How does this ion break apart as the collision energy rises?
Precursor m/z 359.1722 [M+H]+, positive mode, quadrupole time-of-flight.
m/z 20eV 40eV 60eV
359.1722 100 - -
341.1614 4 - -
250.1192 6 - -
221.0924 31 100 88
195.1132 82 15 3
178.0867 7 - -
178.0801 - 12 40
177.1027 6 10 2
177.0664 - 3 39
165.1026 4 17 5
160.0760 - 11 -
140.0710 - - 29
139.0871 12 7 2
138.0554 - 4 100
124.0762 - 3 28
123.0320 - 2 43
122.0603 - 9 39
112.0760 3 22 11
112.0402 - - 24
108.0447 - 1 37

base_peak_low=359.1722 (C18H23N4O4+); base_peak_high=138.0554 (C7H8NO2+)
1. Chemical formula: C18H22N4O4
2. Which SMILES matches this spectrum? c1cc(C2OCCC2NC(=O)Nc2c(C)noc2C2CC2)cnc1OC
